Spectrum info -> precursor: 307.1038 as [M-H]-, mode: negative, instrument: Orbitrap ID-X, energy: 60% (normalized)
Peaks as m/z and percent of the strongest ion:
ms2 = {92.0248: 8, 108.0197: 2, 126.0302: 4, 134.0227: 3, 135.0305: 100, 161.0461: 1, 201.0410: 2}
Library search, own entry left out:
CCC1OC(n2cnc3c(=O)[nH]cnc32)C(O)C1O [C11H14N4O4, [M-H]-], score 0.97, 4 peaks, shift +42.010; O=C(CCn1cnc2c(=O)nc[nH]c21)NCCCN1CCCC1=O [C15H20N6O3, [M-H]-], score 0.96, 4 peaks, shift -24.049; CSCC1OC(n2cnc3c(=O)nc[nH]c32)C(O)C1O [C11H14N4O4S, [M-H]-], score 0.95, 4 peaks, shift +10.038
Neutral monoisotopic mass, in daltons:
308.1121
State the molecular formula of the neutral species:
C13H16N4O5
Q: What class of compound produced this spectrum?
Purine nucleosides
Assigned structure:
CC1(C)OC2C(CO)OC(n3cnc4c(=O)nc[nH]c43)C2O1
Annotated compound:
2',3'-O-Isopropylideneinosine
